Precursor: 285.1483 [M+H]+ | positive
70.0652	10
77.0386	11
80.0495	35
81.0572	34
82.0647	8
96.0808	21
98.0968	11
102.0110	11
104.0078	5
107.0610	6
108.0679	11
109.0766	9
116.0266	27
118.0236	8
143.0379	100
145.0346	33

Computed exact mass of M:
284.1404
State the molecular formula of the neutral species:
C13H21ClN4O
Which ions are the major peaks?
143.0379 C6H8ClN2+; 81.0572 C5H7N+; 80.0495 C5H6N+
Product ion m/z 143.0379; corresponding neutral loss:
C7H14N2O
Characteristic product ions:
70.0652 = pyrrolinium (proline/pyrrolidine immonium)
Structure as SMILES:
Cc1nn(CC(=O)NCC2CCN(C)C2)c(C)c1Cl
Instrument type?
Bruker timsTOF Pro 2
Collision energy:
60 eV
CCS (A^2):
166.5
